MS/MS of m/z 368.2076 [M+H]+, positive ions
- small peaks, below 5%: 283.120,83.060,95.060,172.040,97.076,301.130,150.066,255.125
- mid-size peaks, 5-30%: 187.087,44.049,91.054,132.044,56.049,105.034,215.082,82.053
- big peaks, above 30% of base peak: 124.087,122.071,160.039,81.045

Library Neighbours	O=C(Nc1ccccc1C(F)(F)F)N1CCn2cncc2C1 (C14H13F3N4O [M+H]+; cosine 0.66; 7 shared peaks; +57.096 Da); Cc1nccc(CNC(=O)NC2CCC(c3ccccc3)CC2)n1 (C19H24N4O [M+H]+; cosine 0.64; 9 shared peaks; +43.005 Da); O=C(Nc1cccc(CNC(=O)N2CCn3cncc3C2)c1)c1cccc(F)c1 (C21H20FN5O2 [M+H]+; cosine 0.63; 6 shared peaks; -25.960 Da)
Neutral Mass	367.2008
Candidate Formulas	C12H29N7O4S (+0.4 ppm), C20H25N5O2 (-1.4 ppm), C17H31F2NO3S (+2.9 ppm); 18 CHNOPSFCl formulas within 5 ppm
Formula	C20H25N5O2
Diagnostic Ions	105.034 = benzoyl, 91.054 = benzyl/tropylium
Rdbe	11
Smiles	O=C(NCc1ccc(C(=O)N2CCCCC2)cc1)N1CCn2cncc2C1
Instrument	Orbitrap ID-X
Collision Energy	NCE 60%
